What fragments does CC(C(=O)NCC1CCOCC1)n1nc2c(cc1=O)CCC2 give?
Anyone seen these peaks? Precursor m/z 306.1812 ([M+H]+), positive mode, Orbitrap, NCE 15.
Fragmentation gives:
big peaks, over 30%: 191.0814 | mid-size peaks, 5 to 30%: 99.0062	163.0865 | small peaks, up to 5%: 126.0911	306.1807
